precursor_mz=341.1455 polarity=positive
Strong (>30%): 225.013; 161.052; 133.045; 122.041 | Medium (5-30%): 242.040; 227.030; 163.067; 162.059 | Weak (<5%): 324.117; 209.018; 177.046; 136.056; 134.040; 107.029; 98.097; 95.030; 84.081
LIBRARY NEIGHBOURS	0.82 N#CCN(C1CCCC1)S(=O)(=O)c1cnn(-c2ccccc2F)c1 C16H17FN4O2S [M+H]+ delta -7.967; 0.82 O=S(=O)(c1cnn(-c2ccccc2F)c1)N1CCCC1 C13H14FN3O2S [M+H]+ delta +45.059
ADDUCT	[M+H]+
FORMULA	C15H21FN4O2S
RDBE	7
SMILES	c1(F)ccccc1-n1cc(S(=O)(=O)NCC(N)(CC)CC)cn1
INSTRUMENT	Bruker timsTOF Pro 2
COLLISION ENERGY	40 eV
